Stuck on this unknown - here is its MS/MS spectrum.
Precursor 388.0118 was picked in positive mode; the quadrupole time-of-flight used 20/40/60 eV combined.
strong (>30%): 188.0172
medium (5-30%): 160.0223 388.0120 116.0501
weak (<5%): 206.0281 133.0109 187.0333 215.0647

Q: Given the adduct [M+H]+, what is the neutral mass? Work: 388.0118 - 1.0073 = 387.0045 Da.
Elemental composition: C17H14BrN3OS, +1.1 ppm, RDBE 12.
How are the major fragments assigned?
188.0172 C10H6NOS+, loss of C7H9BrN2
187.0333 C10H7N2S+, loss of C7H8BrNO
160.0223 C9H6NS+, loss of C8H9BrN2O
Explained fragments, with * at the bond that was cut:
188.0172 *C(=O)c1csc(-c2ccccc2)n1
160.0223 *c1csc(-c2ccccc2)n1
All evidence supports C17H14BrN3OS with the connectivity CCN(C(=O)c1csc(-c2ccccc2)n1)c1ccc(Br)cn1.
